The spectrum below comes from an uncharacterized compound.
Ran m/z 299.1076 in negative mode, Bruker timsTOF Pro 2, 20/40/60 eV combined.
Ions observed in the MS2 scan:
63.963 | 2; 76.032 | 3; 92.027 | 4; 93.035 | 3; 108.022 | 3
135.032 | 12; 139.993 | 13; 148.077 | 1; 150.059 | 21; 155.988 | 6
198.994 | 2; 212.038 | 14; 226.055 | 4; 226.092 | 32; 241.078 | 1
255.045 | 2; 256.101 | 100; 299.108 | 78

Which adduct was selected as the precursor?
[M-H]-
Neutral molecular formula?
C13H20N2O4S
Putative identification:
2-methoxy-5-[(2-methylbutan-2-yl)sulfamoyl]benzamide
Structural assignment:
CCC(C)(C)NS(=O)(=O)c1ccc(OC)c(C(N)=O)c1
